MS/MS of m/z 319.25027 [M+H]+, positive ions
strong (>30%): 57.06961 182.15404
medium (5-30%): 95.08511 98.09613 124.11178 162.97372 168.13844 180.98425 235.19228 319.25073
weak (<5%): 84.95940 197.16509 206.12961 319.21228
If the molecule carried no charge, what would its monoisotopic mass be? 318.2420. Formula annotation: C18H30N4O. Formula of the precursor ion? C18H31N4O+. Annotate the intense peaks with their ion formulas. 235.19228 C13H23N4+, 182.15404 C11H20NO+, 168.13844 C10H18NO+, 98.09613 C6H12N+, 57.06961 C4H9+. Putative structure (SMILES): CC(C)(C)C(=O)N1CCCC(Cn2cc(C3CCCC3)nn2)C1. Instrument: Orbitrap ID-X. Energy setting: NCE 30%.
